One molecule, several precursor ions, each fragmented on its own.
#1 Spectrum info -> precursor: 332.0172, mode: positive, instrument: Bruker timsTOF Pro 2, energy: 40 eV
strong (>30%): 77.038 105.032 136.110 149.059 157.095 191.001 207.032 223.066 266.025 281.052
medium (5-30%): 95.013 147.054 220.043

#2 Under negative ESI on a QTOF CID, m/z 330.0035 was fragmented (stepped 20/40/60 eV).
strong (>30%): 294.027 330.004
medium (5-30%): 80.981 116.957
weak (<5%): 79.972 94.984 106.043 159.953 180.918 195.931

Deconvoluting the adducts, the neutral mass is 331.0099 from 332.0172 as [M+H]+; 331.0108 from 330.0035 as [M-H]-.
What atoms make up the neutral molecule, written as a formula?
C13H14ClNO3S2
Label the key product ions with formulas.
from the [M-H]- precursor, 294.027 C13H12NO3S2-, 195.931 C4H3ClNO2S2-, 180.918 C4H2ClO2S2-, 116.957 C4H2ClS-, 80.981 C4HS-
Top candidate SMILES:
Clc1ccc(S(=O)(=O)NCCc2ccccc2OC)s1
Best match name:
5-chloro-N-[2-(2-methoxyphenyl)ethyl]thiophene-2-sulfonamide
